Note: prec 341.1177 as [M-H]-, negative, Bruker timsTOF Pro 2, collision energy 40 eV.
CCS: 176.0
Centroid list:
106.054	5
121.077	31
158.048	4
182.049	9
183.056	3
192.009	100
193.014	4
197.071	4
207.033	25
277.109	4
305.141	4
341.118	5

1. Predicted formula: C18H19ClN4O
2. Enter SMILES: COc1ccc2ncc(Cl)c(N3CCC(c4ncc[nH]4)CC3)c2c1
